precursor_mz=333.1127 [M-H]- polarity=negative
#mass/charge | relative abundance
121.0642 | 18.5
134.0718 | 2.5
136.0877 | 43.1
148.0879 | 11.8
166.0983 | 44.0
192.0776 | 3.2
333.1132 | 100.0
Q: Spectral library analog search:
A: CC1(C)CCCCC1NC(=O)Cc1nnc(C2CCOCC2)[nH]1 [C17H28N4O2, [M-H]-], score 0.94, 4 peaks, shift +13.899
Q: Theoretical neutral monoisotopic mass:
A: 334.1197
Q: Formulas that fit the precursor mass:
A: C16H19ClN4O2 (+1.0 ppm), C11H22ClF3N4S (-1.8 ppm), C12H20FN4O4P (-1.9 ppm); 76 CHNOPSFCl formulas within 10 ppm
Q: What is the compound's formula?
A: C16H19ClN4O2
Q: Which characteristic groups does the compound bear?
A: amide, benzene ring, aryl chloride
Q: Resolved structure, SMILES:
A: Cc1ccc(NC(=O)Cc2nnc(C3CCOCC3)[nH]2)cc1Cl
Q: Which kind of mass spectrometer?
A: Bruker timsTOF Pro 2
Q: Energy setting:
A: 20/40/60 eV combined
Q: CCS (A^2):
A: 186.8
